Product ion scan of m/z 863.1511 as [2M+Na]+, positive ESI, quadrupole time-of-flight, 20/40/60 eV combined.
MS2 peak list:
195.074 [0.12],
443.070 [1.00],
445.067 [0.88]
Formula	C18H21BrN4O3
Precursor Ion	C36H42Br2N8NaO6+
Smiles	COC(=O)CCCNC(=O)N1CCc2[nH]cnc2C1c1ccc(Br)cc1
